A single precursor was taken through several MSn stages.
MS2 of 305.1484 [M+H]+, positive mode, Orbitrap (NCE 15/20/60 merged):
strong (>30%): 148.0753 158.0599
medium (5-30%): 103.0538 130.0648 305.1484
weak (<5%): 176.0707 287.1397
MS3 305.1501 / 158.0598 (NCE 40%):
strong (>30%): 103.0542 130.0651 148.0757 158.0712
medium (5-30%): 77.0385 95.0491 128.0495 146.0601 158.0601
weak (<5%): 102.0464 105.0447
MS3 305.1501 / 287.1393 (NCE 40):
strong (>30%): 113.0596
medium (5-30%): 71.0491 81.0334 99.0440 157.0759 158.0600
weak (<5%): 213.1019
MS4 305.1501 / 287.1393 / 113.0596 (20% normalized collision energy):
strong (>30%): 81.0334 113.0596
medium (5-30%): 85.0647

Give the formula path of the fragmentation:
C16H21N2O4+, minus C6H13NO3 gives C10H8NO+
C16H21N2O4+, minus H2O gives C16H19N2O3+, minus C10H10N2O gives C6H9O2+
Q: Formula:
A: C16H20N2O4
Q: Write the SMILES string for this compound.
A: COCC(C)(CC(=O)O)NC(=O)c1cccc2c1ccn2C
